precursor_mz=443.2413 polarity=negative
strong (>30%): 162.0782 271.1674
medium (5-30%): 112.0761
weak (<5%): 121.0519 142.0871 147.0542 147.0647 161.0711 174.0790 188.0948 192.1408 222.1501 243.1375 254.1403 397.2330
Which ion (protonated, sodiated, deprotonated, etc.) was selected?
[M+HCOO]-
Neutral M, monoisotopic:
398.2430
What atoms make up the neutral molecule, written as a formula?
C21H30N6O2
Structure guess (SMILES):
Cc1nc(N2CCC3(NC(=O)CC4CCOCC4)CCCC23)c2cnn(C)c2n1
Which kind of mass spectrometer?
Bruker timsTOF Pro 2
Which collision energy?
60 eV
Collision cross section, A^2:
212.8
